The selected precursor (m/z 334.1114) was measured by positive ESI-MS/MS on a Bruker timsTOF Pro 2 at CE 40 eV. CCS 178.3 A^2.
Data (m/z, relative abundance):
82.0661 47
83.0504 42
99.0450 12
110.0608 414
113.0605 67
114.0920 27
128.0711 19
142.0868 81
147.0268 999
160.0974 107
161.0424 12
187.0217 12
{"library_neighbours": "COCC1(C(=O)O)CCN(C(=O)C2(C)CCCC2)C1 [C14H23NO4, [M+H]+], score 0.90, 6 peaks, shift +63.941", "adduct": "[M+H]+", "candidate_formulas": "C17H19NO4S (+1.9 ppm), C12H14F3N5O3 (-2.3 ppm), C9H16ClN9O3 (-7.0 ppm); 69 CHNOPSFCl formulas within 10 ppm", "formula": "C17H19NO4S", "fragments": "160.0974 C7H14NO3+, 147.0268 C9H7S+, 142.0868 C7H12NO2+, 113.0605 C6H9O2+, 110.0608 C6H8NO+, 83.0504 C5H7O+, 82.0661 C5H8N+", "groups": "carboxylic acid, amide, methoxy, benzene ring, pyrrolidine, thiophene", "smiles": "COCC1(C(=O)O)CCN(C(=O)Cc2csc3ccccc23)C1"}
